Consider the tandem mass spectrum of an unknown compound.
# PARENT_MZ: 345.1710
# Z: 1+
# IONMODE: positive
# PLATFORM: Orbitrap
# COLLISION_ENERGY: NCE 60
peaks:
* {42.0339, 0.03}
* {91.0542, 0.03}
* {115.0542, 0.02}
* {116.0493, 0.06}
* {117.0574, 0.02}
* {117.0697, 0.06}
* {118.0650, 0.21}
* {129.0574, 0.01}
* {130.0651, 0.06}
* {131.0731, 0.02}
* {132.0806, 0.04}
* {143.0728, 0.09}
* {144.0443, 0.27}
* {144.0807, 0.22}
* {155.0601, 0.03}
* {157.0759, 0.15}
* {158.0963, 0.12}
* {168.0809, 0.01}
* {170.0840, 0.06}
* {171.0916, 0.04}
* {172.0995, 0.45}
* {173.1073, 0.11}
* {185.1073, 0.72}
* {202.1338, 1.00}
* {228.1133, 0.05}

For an [M+H]+ ion, the uncharged species has mass 345.1710 - 1.0073 = 344.1637 Da.
At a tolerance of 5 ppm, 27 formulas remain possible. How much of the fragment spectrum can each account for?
C21H20N4O 0.0 ppm, 100%
C11H18F2N10O +1.2 ppm, 99%
C18H21FN4O2 -3.3 ppm, 100%
C16H20F4N4 +3.8 ppm, 91%
C14H17FN10 +4.5 ppm, 92%
Result: C21H20N4O (0.0 ppm, RDBE 14). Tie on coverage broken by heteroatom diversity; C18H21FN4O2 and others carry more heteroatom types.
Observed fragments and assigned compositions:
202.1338 C12H16N3+, loss of C9H5NO
185.1073 C12H13N2+, loss of C9H8N2O
173.1073 C11H13N2+, loss of C10H8N2O
172.0995 C11H12N2+, loss of C10H9N2O
157.0759 C10H9N2+, loss of C11H12N2O
144.0443 C9H6NO+, loss of C12H15N3
118.0650 C8H8N+, loss of C13H13N3O
Bond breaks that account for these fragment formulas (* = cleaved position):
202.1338 *NCCc1ccc(-c2ccnn2C)cc1
185.1073 *CCc1ccc(-c2ccnn2C)cc1
173.1073 *Cc1ccc(-c2ccnn2C)cc1
172.0995 *Cc1ccc(-c2ccnn2C)cc1
Annotation: Cn1nccc1-c1ccc(CCNC(=O)c2cc3ccccc3[nH]2)cc1, C21H20N4O
